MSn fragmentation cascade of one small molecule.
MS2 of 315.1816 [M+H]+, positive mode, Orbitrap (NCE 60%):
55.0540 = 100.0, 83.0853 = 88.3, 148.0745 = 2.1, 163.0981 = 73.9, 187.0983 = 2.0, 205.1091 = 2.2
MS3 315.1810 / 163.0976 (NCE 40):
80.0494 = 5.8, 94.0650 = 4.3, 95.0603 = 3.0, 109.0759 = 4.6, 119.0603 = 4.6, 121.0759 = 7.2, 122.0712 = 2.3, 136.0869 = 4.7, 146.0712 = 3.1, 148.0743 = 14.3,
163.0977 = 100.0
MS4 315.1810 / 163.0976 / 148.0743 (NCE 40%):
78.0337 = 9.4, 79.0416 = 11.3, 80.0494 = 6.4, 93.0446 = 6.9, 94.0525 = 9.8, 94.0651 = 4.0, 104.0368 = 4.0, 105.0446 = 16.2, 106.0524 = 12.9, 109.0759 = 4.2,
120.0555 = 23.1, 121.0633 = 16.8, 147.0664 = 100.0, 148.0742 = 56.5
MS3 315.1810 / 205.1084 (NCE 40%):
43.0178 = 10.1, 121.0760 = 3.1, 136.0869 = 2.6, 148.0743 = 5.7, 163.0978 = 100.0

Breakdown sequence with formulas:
C17H23N4O2+, minus C9H12O2 gives C8H11N4+, minus CH3 gives C7H8N4+
C17H23N4O2+, minus C7H10O gives C10H13N4O+
Formula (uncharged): C17H22N4O2
Which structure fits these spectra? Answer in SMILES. Cc1cc(C)c(-c2noc(C)n2)c(NC(=O)C2CCCCC2)n1
Known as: N-[4,6-DIMETHYL-3-(5-METHYL-1,2,4-OXADIAZOL-3-YL)PYRIDIN-2-YL]CYCLOHEXANECARBOXAMIDE
